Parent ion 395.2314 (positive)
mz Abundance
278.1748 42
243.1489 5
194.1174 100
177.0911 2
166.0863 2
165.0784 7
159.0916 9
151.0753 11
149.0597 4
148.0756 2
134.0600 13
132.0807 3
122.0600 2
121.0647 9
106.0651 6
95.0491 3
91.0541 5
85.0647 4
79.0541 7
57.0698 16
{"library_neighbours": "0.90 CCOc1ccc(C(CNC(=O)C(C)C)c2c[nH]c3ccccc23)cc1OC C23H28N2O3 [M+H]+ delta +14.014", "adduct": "[M+H]+", "neutral_mass": "394.2256", "formula": "C24H30N2O3", "fragments": "278.1748 C16H24NO3+, 194.1174 C11H16NO2+, 151.0753 C9H11O2+, 121.0647 C8H9O+, 57.0698 C4H9+", "smiles": "CCOc1ccc(C(CNC(=O)CC(C)C)c2c[nH]c3ccccc23)cc1OC", "instrument": "Orbitrap ID-X, MSn scans merged into one pseudo-MS2", "collision_energy": "stepped or merged NCE 15/20/40/60"}
